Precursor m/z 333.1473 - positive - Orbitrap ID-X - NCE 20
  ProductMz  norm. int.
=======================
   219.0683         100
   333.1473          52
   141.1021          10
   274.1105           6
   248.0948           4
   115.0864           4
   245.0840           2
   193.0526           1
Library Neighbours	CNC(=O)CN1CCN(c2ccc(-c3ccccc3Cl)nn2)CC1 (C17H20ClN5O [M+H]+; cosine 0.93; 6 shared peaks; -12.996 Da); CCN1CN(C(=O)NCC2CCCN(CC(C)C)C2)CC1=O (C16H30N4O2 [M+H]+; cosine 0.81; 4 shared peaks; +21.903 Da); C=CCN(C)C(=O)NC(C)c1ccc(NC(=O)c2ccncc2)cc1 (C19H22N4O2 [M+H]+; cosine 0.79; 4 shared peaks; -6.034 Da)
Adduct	[M+H]+
Formula	C17H21ClN4O
Precursor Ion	C17H22ClN4O+
Fragments	274.1105 C15H17ClN3+, 248.0948 C13H15ClN3+, 219.0683 C12H12ClN2+, 141.1021 C7H13N2O+, 115.0864 C5H11N2O+
Smiles	CNC(=O)CN1CCN(c2ccc3ccc(Cl)c(C)c3n2)CC1
